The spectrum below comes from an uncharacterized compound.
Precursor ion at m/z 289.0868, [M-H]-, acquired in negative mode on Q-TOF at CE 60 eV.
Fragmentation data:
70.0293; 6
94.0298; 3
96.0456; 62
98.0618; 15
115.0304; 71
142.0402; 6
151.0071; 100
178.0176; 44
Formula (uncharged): C14H15ClN4O
SMILES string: O=C1NCCCC1CNc1cnc2cc(Cl)ccc2n1
